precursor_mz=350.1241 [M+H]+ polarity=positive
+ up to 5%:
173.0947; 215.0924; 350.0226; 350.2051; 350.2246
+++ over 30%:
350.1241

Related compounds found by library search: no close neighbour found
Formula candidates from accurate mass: C18H23NO2S2 (-0.6 ppm), C18H15N5O3 (-1.9 ppm), C10H22ClF2N5O2S (+5.0 ppm); 40 CHNOPSFCl formulas within 5 ppm
Anyone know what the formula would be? C18H15N5O3
Any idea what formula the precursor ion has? C18H16N5O3+
Annotated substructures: amide; pyridine; furan; pyrazole
Can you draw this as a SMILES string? Cn1nc(-c2ccncc2)cc1CNC(=O)c1cc(-c2ccco2)on1
Instrument: Orbitrap ID-X
Energy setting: NCE 15%
